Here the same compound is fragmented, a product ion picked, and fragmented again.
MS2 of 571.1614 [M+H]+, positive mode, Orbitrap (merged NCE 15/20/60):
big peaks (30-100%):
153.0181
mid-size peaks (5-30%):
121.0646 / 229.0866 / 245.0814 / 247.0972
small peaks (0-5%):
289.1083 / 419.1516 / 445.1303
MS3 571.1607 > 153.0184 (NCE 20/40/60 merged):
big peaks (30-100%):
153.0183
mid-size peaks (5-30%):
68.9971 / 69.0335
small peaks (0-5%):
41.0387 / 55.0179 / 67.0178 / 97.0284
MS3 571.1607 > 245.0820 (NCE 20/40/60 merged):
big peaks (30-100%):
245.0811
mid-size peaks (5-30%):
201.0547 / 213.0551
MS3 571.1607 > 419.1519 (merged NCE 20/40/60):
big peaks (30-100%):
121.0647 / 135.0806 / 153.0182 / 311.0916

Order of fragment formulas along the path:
C32H27O10+ -(C25H22O6)-> C7H5O4+
C32H27O10+ -(C18H14O6)-> C14H13O4+
C32H27O10+ -(C7H4O4)-> C25H23O6+
FORMULA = C32H26O10
CLASS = Phenylpropanoids and polyketides > Flavonoids > Biflavonoids and polyflavonoids
NP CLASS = Shikimates and Phenylpropanoids > Flavonoids > Flavanones
SMILES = COc1ccc(C2Oc3cc(O)cc(O)c3C(=O)C2C2C(=O)c3c(O)cc(O)cc3OC2c2ccc(OC)cc2)cc1
NAME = (-)-CHAMAEJASMENIN B
